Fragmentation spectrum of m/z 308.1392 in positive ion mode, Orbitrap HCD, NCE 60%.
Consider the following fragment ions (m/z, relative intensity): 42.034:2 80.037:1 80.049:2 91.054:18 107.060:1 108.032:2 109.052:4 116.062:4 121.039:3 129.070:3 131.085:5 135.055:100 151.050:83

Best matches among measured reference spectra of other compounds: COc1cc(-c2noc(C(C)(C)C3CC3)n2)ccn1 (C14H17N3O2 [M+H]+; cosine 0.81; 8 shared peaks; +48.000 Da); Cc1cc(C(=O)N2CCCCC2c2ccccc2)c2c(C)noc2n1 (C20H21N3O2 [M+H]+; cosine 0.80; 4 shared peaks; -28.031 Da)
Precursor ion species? [M+H]+
Deduce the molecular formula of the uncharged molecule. C18H17N3O2
Top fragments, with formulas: 131.085 C10H11+, 116.062 C9H8+, 109.052 C6H7NO+, 91.054 C7H7+
Output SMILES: Cn1ccc(-c2noc(C(c3ccccc3)C3CC3)n2)cc1=O
